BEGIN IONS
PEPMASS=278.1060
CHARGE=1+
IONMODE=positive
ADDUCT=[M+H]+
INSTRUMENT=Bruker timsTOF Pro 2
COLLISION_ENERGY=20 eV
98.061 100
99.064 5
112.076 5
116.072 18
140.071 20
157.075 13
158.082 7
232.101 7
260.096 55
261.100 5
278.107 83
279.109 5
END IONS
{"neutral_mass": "277.0984", "formula": "C11H19NO5S", "precursor_ion": "C11H20NO5S+", "groups": "carboxylic acid, amide, sulfone, pyrrolidine", "smiles": "CC(C)CS(=O)(=O)CC(=O)N1CCC(C(=O)O)C1"}
